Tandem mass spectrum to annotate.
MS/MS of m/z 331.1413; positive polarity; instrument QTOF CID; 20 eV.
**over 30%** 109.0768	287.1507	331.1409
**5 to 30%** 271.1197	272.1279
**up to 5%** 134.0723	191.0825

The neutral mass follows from [M+H]+ as 331.1413 - 1.0073 = 330.1340 Da.
57 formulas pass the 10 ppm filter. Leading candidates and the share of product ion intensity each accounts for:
C13H19FN4O5 +0.2 ppm, 100%
C14H23N2O5P -1.3 ppm, 100%
C16H18N4O4 +3.7 ppm, 100%
C11H19ClN8O2 +6.3 ppm, 100%
Result: C16H18N4O4 (+3.7 ppm, RDBE 10). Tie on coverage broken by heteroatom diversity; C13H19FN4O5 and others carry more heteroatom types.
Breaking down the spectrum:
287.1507 C15H19N4O2+, loss of CO2
271.1197 C14H15N4O2+, loss of C2H4O2
191.0825 C10H11N2O2+, loss of C6H8N2O2
109.0768 C6H9N2+, loss of C10H10N2O4
Portions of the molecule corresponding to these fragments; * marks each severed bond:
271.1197 *c1ccc(-c2noc(=O)n2CCc2ccnn2C)cc1*
109.0768 *CCc1ccnn1C
So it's COc1ccc(-c2noc(=O)n2CCc2ccnn2C)cc1OC, which fits C16H18N4O4.
